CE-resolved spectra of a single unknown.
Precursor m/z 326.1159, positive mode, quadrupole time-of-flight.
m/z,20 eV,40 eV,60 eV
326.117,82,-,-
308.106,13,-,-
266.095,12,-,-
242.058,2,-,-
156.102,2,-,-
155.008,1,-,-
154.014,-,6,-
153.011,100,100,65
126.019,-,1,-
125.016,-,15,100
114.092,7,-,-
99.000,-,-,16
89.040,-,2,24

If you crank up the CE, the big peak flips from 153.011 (C8H6ClO+) to 125.016 (C7H6Cl+).
1. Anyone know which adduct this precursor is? [M+H]+
2. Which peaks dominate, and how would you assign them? 308.106 C16H19ClNO3+; 266.095 C14H17ClNO2+; 153.011 C8H6ClO+; 125.016 C7H6Cl+; 89.040 C7H5+
3. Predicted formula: C16H20ClNO4
4. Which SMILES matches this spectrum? Cc1ccc(C(=O)N(CCC(=O)O)CC2CCCO2)c(Cl)c1
